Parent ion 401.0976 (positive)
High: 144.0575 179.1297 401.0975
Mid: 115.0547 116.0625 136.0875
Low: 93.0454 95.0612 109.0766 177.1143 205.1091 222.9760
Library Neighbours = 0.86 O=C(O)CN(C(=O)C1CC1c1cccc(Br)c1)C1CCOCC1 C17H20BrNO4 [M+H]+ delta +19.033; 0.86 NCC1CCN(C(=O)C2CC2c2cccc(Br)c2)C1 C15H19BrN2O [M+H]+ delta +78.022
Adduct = [M+H]+
Formula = C19H21BrN4O
Precursor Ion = C19H22BrN4O+
Fragments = 179.1297 C9H15N4+, 144.0575 C8H6N3+, 116.0625 C9H8+
Smiles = Cc1nccnc1N1CCN(C(=O)C2CC2c2ccc(Br)cc2)CC1
Instrument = Bruker timsTOF Pro 2
Collision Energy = stepped 20/40/60 eV
Ccs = 184.9
